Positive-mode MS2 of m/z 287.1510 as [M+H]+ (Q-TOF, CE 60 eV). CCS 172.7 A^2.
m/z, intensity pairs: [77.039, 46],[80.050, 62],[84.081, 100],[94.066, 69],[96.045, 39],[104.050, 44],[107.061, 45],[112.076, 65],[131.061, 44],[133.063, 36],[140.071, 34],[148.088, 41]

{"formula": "C15H18N4O2", "smiles": "Cc1n[nH]c2cc(NC(=O)CC3CCN(C)C3=O)ccc12", "name": "N-(3-methyl-1H-indazol-6-yl)-2-(1-methyl-2-oxopyrrolidin-3-yl)acetamide"}
